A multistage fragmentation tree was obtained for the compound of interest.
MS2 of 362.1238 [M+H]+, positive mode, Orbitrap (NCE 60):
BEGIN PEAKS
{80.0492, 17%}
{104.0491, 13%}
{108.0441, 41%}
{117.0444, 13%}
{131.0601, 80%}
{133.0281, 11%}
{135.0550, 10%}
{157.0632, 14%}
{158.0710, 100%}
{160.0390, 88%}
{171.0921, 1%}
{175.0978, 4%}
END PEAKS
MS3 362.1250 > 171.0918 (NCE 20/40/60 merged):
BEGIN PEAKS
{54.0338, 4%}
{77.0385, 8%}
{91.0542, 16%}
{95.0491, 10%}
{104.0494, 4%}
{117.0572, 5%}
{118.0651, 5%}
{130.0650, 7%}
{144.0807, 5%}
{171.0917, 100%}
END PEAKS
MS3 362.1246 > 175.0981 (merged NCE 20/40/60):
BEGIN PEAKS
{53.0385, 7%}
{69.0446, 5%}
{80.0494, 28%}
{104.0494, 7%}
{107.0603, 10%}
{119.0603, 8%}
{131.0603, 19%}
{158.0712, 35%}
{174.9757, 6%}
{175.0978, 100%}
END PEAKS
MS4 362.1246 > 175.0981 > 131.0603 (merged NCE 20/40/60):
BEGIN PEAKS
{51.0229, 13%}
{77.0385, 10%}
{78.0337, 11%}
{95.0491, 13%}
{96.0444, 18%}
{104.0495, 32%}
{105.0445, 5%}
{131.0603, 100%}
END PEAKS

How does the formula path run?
C19H16N5O3+ -(C10H5NO3)-> C9H11N4+ -(CH4N2)-> C8H7N2+
formula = C19H15N5O3
smiles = O=C(CN1C(=O)c2ccccc2C1=O)NCc1cccnc1-n1ccnc1
